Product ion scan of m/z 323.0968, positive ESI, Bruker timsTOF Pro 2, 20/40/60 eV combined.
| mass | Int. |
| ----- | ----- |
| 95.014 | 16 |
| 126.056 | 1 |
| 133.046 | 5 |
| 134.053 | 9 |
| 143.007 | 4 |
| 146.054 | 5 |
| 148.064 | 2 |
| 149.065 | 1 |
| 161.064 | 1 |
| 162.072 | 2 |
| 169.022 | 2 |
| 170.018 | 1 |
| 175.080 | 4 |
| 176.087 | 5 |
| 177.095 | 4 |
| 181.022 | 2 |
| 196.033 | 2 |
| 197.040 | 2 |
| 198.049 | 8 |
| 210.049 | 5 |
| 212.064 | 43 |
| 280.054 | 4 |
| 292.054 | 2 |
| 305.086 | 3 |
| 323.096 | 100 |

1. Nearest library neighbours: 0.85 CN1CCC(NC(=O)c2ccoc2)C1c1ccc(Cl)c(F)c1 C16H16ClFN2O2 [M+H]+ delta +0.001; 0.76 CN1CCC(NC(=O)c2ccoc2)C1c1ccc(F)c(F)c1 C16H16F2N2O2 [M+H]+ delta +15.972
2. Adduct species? [M+H]+
3. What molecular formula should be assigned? C16H16ClFN2O2
4. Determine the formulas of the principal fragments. 212.064 C11H12ClFN+; 210.049 C11H10ClFN+; 198.049 C10H10ClFN+; 134.053 C9H7F+; 95.014 C5H3O2+
5. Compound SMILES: c1(C(=O)NC2CCN(C)C2c2ccc(Cl)c(F)c2)ccco1
6. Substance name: N-[2-(4-chloro-3-fluorophenyl)-1-methylpyrrolidin-3-yl]furan-2-carboxamide
